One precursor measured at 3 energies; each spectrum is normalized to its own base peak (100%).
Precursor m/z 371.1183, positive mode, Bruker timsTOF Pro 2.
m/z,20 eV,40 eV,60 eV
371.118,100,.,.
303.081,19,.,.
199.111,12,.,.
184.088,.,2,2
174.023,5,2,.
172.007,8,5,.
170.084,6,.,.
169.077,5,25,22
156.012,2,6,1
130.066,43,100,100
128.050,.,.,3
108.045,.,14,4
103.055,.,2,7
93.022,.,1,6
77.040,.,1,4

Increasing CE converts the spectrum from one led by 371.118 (C18H19N4O3S+) to one led by 130.066 (C9H8N+).
adduct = [M+H]+
formula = C18H18N4O3S
smiles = COc1ccc(S(=O)(=O)N2CC(n3ccnc3)Cc3ccccc32)cn1
